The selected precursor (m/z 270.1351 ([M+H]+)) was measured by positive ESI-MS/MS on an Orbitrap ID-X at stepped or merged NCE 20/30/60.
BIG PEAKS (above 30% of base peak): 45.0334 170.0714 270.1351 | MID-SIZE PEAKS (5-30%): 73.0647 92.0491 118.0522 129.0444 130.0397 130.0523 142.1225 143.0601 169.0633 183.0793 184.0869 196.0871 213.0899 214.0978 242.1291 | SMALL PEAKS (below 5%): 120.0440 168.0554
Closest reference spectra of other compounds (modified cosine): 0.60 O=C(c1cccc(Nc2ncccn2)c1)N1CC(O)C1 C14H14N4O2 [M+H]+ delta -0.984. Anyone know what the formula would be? C14H15N5O. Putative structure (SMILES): CCOCCn1cc(-c2cnc3ccccc3n2)nn1.
